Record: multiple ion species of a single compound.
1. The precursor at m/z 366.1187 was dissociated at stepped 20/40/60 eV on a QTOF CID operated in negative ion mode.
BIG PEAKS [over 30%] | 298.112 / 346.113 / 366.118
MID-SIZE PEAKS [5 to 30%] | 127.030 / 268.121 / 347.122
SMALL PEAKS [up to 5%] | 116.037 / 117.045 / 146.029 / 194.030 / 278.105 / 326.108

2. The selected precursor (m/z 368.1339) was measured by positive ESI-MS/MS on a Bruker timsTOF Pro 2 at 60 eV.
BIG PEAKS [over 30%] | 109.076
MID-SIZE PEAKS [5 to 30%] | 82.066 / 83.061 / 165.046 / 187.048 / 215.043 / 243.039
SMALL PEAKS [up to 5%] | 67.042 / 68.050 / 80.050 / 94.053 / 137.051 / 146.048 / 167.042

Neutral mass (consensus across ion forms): 367.1260 from 366.1187 as [M-H]-; 367.1266 from 368.1339 as [M+H]+
1. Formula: C16H16F3N5O2
2. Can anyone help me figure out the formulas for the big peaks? from the [M-H]- precursor, 347.122 C16H15F2N5O2-, 346.113 C16H14F2N5O2-, 326.108 C16H13FN5O2-, 127.030 C8H3N2-
3. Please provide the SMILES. CC(NC(=O)c1ccc2c(c1)[nH]c(=O)n2CC(F)(F)F)c1cnn(C)c1
